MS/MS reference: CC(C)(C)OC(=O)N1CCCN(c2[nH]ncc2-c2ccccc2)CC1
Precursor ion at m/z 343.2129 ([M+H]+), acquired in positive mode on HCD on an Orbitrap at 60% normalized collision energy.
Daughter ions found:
186.103 (0.08) <C11H12N3+> | 181.133 (0.04) <C10H17N2O+> | 181.097 (0.82) <C9H13N2O2+> | 163.087 (0.16) <C9H11N2O+> | 136.075 (0.05) <C8H10NO+> | 135.091 (0.15) <C8H11N2+> | 108.081 (0.08) <C7H10N+> | 91.054 (0.09) | 72.080 (1.00) <C4H10N+> | 70.065 (0.08) <C4H8N+> | 58.065 (0.08) <C3H8N+> | 45.057 (0.04) <C2H7N+> | 44.049 (0.23) <C2H6N+> | 42.034 (0.04) <C2H4N+>
